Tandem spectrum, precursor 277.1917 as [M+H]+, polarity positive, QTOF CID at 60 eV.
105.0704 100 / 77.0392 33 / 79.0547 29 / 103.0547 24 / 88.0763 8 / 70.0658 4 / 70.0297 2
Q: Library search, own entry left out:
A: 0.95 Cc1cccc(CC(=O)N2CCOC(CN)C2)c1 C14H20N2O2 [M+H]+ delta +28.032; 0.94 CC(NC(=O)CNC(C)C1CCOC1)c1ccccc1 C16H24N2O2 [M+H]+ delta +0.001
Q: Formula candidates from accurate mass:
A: C16H24N2O2 (+2.3 ppm), C15H29ClO2 (-4.3 ppm), C11H25ClN6 (+5.4 ppm), C9H21FN8O (+7.9 ppm), C13H28N2O2S (-9.9 ppm); 8 CHNOPSFCl formulas within 10 ppm
Q: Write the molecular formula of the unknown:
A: C16H24N2O2
Q: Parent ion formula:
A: C16H25N2O2+
Q: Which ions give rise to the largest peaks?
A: 105.0704 C8H9+; 79.0547 C6H7+; 77.0392 C6H5+
Q: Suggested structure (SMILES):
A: CCC(Cc1ccc(C)cc1)NC(=O)N1CCOCC1
Q: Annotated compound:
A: N-[1-(4-methylphenyl)butan-2-yl]morpholine-4-carboxamide
